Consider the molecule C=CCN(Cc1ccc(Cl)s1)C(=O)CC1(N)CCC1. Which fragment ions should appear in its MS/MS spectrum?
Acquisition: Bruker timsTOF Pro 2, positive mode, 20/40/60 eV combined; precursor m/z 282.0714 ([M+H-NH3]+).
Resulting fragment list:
81.0706 3
86.9995 6
91.0539 6
94.9956 4
96.0034 2
130.9722 100
164.1066 3
282.0730 4
